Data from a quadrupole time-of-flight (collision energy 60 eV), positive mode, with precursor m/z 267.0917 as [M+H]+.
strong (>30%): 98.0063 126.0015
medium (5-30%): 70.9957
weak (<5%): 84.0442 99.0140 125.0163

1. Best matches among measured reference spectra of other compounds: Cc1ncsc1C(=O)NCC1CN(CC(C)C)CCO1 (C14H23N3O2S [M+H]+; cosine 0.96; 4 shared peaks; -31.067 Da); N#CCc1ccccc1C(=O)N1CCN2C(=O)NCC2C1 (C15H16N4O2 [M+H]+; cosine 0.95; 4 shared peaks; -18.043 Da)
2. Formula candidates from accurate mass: C12H20Cl2O2 (+1.5 ppm), C11H14N4O2S (+2.5 ppm), C8H12F2N4O4 (+6.6 ppm), C13H12F2N2O2 (-8.5 ppm), C5H14ClF3N6O (-9.6 ppm); 24 CHNOPSFCl formulas within 10 ppm
3. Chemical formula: C11H14N4O2S
4. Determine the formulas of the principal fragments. 98.0063 C4H4NS+
5. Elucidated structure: O=C(C)NC(C)(C)c1noc(-c2scnc2C)n1
6. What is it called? N-{2-[5-(4-methyl-1,3-thiazol-5-yl)-1,2,4-oxadiazol-3-yl]propan-2-yl}acetamide
